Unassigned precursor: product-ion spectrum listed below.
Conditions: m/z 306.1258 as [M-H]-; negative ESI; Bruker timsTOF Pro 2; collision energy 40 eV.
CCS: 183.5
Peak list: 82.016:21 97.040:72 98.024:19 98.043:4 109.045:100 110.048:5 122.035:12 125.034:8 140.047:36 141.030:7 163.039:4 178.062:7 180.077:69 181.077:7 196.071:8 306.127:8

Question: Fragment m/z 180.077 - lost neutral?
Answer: C7H7FO
Question: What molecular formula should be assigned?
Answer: C15H18FN3O3
Question: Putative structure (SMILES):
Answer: Cn1nc(C(=O)NC(C)(CO)Cc2ccccc2F)cc1O
